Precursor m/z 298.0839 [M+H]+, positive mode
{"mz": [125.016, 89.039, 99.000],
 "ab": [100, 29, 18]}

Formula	C14H16ClNO4
Diagnostic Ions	125.016 = chlorobenzyl
Rdbe	7
Name	(2R)-1-{2-[(2-chlorophenyl)methoxy]acetyl}pyrrolidine-2-carboxylic acid
Smiles	O=C(O)C1CCCN1C(=O)COCc1ccccc1Cl
Instrument	Bruker timsTOF Pro 2
Collision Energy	60 eV
Ccs	163.4
